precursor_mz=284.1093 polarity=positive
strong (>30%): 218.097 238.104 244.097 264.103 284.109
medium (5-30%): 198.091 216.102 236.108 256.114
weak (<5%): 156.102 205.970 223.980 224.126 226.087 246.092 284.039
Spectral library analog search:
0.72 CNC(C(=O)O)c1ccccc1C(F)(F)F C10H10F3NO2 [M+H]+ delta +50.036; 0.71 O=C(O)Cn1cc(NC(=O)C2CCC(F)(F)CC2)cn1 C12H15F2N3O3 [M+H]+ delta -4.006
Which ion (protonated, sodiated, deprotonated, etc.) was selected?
[M+H]+
What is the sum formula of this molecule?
C14H15F2NO3
Fragmentation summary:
264.103 C14H15FNO3+, 244.097 C14H14NO3+, 238.104 C13H14F2NO+, 218.097 C13H13FNO+, 198.091 C13H12NO+
Which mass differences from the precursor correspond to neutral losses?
FH (hydrogen fluoride) to 264.103; CH2O2 (formic acid (or H2O + CO)) to 238.104
Resolved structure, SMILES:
CC(F)(F)C1(C(=O)Nc2cccc(CC(=O)O)c2)CC1
MS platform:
Orbitrap ID-X
Collision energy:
NCE 15
